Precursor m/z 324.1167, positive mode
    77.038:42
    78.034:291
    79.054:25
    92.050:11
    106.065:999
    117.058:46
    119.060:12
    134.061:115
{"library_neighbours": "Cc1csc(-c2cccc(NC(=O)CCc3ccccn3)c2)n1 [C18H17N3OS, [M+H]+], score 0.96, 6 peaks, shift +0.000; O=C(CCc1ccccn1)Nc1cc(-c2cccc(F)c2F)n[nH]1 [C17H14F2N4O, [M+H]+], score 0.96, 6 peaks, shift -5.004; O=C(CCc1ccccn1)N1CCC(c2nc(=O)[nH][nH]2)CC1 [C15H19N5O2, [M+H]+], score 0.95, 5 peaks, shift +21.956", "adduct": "[M+H]+", "candidate_formulas": "C18H17N3OS (+0.6 ppm), C11H14FN9S (+5.4 ppm), C10H15F6N3O2 (+8.0 ppm); 53 CHNOPSFCl formulas within 10 ppm", "formula": "C18H17N3OS", "fragments": "134.061 C8H8NO+, 117.058 C8H7N+, 106.065 C7H8N+, 78.034 C5H4N+, 77.038 C6H5+", "diagnostic_ions": "77.038 = phenyl", "name": "N-[4-(4-methyl-1,3-thiazol-2-yl)phenyl]-3-(pyridin-2-yl)propanamide", "smiles": "Cc1csc(-c2ccc(NC(=O)CCc3ccccn3)cc2)n1", "instrument": "Bruker timsTOF Pro 2", "collision_energy": "60 eV", "ccs": "185.1"}
